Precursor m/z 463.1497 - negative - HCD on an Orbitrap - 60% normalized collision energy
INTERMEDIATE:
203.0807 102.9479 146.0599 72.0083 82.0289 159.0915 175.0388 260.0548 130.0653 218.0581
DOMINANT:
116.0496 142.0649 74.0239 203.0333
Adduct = [M-H]-
Formula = C25H24N2O7
Fragments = 203.0807 C11H11N2O2-, 203.0333 C11H7O4-, 142.0649 C10H8N-, 116.0496 C8H6N-, 74.0239 C2H4NO2-
Diagnostic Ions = 74.0239 = glycinate
Class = Organic acids and derivatives / Carboxylic acids and derivatives
Smiles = COc1cc2oc(=O)c(CC(=O)NC(Cc3c[nH]c4ccccc34)C(=O)O)c(C)c2cc1OC
